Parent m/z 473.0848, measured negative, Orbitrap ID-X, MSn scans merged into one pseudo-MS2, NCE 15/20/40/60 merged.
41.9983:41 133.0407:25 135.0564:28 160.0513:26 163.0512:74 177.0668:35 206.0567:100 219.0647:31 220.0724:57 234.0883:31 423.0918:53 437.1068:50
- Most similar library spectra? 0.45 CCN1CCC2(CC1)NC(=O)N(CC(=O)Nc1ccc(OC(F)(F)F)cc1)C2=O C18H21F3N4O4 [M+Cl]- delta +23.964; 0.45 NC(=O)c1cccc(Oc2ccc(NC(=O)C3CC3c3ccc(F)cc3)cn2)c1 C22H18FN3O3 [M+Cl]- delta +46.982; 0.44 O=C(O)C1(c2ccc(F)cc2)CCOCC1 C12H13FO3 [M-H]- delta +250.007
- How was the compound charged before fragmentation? [M+Cl]-
- Best-fit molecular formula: C19H17F3N4O5
- What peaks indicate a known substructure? 41.9983 = cyanate
- SMILES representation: COc1c(C)cnc2c1c(=O)n(CC(=O)Nc1ccc(OC(F)(F)F)cc1)c(=O)n2C
